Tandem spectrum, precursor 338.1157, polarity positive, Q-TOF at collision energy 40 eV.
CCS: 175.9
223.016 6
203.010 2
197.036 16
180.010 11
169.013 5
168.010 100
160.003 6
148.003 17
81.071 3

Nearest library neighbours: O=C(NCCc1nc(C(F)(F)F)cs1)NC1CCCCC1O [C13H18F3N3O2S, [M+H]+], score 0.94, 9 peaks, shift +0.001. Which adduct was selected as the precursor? [M+H]+. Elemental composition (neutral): C13H18F3N3O2S. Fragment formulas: 223.016 C7H6F3N2OS+; 197.036 C6H8F3N2S+; 180.010 C6H5F3NS+; 168.010 C5H5F3NS+. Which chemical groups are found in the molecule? alcohol; urea; thiazole; trifluoromethyl. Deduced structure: O=C(NCCc1nc(C(F)(F)F)cs1)NC1CCC(O)CC1. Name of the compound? 1-(4-hydroxycyclohexyl)-3-{2-[4-(trifluoromethyl)-1,3-thiazol-2-yl]ethyl}urea.
